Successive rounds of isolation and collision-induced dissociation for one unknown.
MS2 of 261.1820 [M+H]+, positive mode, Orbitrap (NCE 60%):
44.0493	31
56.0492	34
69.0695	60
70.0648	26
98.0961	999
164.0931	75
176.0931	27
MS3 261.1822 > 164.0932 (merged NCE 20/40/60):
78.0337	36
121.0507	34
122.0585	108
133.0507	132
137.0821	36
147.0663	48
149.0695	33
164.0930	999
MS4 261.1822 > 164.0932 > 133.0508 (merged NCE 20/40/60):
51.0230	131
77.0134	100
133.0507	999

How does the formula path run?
C13H21N6+ -(C6H11N)-> C7H10N5+ -(CH5N)-> C6H5N4+
{"formula": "C13H20N6", "smiles": "CN(CC1CCNCC1)c1ncnc2c1cnn2C"}
